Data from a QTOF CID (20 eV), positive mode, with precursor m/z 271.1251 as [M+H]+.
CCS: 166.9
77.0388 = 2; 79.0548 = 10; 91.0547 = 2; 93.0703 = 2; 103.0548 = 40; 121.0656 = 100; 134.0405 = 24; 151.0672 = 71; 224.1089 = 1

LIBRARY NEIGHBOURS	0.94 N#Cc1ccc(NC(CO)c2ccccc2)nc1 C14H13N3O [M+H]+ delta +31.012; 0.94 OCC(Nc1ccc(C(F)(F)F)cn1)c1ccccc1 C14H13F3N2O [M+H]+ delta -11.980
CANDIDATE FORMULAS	C15H20ClFO (-3.1 ppm), C16H15FN2O (+3.6 ppm), C9H23N2O3PS (+4.2 ppm), C10H17F3N2O3 (-4.8 ppm), C6H13F3N8O (+5.1 ppm); 23 CHNOPSFCl formulas within 10 ppm
FORMULA	C16H15FN2O
SMILES	N(Cc1ccc(F)c(C#N)c1)C(CO)c1ccccc1
